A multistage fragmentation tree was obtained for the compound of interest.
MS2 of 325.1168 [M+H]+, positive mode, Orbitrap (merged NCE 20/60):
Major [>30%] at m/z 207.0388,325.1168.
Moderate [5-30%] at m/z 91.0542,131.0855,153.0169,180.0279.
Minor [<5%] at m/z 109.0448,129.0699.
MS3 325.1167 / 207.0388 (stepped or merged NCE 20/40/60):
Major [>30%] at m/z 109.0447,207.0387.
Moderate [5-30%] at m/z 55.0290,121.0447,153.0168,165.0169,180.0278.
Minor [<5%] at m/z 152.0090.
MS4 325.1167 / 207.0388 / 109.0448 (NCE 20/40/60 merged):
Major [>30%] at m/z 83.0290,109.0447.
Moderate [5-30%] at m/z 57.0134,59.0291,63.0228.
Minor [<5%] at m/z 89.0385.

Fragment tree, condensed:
C19H18FN2S+, minus C9H10 gives C10H8FN2S+
{"formula": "C19H17FN2S", "smiles": "Fc1ccc(-c2csc(N3CCC(c4ccccc4)C3)n2)cc1", "name": "4-(4-fluorophenyl)-2-(3-phenylpyrrolidin-1-yl)-1,3-thiazole"}
